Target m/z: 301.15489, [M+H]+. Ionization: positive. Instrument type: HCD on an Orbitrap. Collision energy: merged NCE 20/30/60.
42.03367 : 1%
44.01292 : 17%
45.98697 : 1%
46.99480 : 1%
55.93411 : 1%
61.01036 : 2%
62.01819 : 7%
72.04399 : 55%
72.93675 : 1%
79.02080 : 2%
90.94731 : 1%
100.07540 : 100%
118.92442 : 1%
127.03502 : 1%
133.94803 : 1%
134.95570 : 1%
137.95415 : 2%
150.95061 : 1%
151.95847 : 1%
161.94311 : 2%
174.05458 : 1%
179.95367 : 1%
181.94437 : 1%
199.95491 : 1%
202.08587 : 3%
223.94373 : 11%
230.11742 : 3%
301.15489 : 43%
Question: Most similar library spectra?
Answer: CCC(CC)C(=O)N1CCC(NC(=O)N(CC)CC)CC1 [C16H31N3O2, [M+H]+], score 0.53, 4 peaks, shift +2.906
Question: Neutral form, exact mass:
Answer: 300.1474
Question: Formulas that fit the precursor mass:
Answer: C17H20N2O3 (+0.7 ppm), C10H20N8OS (-1.5 ppm), C15H25O4P (-4.8 ppm); 16 CHNOPSFCl formulas within 5 ppm
Question: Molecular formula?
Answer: C17H20N2O3
Question: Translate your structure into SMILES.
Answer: CCN(CC)C(=O)Oc1cc(=O)n2c3c(cccc13)CCC2
